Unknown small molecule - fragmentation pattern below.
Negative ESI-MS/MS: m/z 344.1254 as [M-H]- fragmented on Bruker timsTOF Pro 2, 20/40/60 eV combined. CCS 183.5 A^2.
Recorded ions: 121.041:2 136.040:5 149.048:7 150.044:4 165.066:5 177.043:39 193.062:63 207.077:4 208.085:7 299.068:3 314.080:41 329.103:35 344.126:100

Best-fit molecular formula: C17H19N3O5
Can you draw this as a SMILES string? COc1cc(NC(=O)c2cccnc2O)c(C(=O)N(C)C)cc1OC
